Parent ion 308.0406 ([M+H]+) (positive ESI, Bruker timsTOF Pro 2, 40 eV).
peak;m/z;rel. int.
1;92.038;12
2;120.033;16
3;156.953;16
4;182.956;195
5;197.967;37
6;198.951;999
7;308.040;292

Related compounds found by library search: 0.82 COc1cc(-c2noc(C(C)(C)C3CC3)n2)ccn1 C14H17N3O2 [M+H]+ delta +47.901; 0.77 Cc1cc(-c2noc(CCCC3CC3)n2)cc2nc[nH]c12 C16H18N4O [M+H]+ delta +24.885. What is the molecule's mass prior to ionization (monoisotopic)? 307.0320. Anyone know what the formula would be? C13H14BrN3O. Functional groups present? pyridine, aryl bromide. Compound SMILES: CC1CCCC1c1nc(-c2cncc(Br)c2)no1.
